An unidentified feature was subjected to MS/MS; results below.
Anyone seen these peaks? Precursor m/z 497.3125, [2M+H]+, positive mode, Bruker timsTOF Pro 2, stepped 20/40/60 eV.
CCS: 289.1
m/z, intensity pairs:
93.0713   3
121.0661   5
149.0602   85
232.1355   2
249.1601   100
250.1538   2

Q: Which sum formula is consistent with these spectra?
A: C14H20N2O2
Q: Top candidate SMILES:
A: COc1cc(C(=O)N2CCC(N)CC2)ccc1C
